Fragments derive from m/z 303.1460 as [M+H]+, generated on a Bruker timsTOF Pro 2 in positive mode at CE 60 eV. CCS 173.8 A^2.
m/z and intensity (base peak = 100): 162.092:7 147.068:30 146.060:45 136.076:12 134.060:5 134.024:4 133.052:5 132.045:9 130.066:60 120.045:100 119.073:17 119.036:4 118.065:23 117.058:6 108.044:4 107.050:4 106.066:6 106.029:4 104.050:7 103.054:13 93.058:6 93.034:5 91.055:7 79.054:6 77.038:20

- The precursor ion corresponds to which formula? C15H19N4O3+
- The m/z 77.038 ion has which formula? C6H5+
- Do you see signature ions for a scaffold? 77.038 = phenyl
- Neutral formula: C15H18N4O3
- Total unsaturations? 9
- Structure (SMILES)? COc1ccccc1N1CCC(n2cc(CCO)nn2)C1=O
